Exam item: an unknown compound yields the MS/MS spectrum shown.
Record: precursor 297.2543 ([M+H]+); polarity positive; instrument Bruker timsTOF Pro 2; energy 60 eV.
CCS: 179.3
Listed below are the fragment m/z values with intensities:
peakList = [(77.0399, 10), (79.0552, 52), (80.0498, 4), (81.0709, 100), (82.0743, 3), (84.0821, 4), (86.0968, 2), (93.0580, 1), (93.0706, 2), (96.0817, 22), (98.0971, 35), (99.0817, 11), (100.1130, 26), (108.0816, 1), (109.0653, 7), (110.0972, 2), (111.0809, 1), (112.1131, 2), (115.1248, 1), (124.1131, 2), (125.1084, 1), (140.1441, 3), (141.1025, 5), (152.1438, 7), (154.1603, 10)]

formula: C17H32N2O2
groups: amide, alcohol, tertiary amine, piperidine
smiles: CC(C)CN1CCCC(CNC(=O)C2(O)CCCCC2)C1
